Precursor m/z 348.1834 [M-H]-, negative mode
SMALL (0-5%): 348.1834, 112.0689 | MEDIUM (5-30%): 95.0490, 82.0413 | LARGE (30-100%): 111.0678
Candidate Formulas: C14H28ClF4N3 (-0.3 ppm), C20H23N5O (+1.2 ppm), C15H23F4N5 (+4.9 ppm), C12H24FN7O4 (+9.4 ppm); 30 CHNOPSFCl formulas within 10 ppm
Formula: C20H23N5O
Fragments: 111.0678 C4H7N4-, 82.0413 C3H4N3-
Rdbe: 12
Smiles: c1(C(NC(=O)NCc2nc(C)n[nH]2)c2cccc(C)c2)cccc(C)c1
Instrument: Bruker timsTOF Pro 2
Collision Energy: stepped 20/40/60 eV
Ccs: 204.7
